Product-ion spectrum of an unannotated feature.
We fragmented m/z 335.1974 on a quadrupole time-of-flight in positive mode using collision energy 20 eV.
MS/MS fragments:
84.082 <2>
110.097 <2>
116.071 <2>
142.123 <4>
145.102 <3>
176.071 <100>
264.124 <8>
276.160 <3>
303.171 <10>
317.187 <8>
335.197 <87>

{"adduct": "[M+H]+", "formula": "C18H26N2O4", "smiles": "COCC1CN(C(=O)c2ccc(CNC(C)=O)cc2)CC(C)(C)O1"}
